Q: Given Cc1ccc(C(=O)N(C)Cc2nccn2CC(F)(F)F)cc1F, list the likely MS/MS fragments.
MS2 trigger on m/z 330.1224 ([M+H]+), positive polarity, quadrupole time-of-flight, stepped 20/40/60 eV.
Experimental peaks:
- 83.0291:0.11
- 109.0452:0.58 C7H6F+
- 137.0402:0.84 C8H6FO+
- 163.0483:1.00 C6H6F3N2+
- 330.1229:0.39 C15H16F4N3O+
